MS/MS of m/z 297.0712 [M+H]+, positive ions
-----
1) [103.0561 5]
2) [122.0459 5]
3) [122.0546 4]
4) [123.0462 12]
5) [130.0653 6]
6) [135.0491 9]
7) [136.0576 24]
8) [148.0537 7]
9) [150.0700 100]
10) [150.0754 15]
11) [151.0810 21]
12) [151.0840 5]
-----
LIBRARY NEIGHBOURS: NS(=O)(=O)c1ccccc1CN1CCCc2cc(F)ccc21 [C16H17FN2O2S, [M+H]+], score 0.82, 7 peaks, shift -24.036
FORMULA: C13H13FN2O3S
SMILES: O=S(=O)(Cc1ccon1)N1CCCc2ccc(F)cc21
INSTRUMENT: Bruker timsTOF Pro 2
COLLISION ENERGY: 60 eV
CCS: 156.9
